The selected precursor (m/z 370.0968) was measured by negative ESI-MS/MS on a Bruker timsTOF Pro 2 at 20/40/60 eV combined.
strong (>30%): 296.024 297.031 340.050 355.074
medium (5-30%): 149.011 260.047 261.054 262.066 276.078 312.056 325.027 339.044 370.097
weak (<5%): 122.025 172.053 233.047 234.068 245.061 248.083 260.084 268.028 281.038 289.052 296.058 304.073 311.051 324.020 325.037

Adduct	[M-H]-
Formula	C19H18ClN3O3
Groups	amide; methoxy; benzene ring; pyrazole; aryl chloride
Smiles	COc1ccc(NC(=O)c2cn(C)nc2-c2ccccc2Cl)cc1OC
